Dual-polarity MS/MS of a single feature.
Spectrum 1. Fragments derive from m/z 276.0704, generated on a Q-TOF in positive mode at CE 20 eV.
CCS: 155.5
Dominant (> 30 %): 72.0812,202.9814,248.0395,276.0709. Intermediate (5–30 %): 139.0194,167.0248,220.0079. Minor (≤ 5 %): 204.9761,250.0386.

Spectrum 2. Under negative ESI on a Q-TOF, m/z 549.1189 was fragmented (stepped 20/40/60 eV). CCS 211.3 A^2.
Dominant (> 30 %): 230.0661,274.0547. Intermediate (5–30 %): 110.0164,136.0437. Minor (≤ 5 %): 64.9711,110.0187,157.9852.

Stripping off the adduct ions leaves 275.0631 from 276.0704 as [M+H]+, 275.0631 from 549.1189 as [2M-H]-.
Which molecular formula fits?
C11H14FNO4S
Note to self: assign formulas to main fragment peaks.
from the [2M-H]- precursor, 230.0661 C10H13FNO2S-; 136.0437 C4H10NO2S-
Structure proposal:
CCN(CC)S(=O)(=O)c1ccc(F)c(C(=O)O)c1
